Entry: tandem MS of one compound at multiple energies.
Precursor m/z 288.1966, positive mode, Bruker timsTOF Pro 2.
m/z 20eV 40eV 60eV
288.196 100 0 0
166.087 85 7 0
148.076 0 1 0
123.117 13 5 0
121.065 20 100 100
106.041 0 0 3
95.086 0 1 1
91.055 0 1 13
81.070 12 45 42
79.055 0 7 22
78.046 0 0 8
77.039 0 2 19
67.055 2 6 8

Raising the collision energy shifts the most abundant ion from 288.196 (C18H26NO2+) to 121.065 (C8H9O+).
Q: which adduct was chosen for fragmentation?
[M+H]+
Annotate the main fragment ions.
166.087 C9H12NO2+; 123.117 C9H15+; 121.065 C8H9O+; 91.055 C7H7+; 81.070 C6H9+; 79.055 C6H7+; 77.039 C6H5+
Write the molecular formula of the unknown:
C18H25NO2
Resolved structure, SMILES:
COc1ccc(CC(=O)NC(C)C2CC3CCC2C3)cc1
Can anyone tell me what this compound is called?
N-(1-{bicyclo[2.2.1]heptan-2-yl}ethyl)-2-(4-methoxyphenyl)acetamide
